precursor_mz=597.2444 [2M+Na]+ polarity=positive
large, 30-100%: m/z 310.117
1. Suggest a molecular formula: C15H17N3O3
2. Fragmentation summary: 310.117 C15H17N3NaO3+
3. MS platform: Bruker timsTOF Pro 2
4. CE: 20 eV
5. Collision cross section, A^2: 232.7
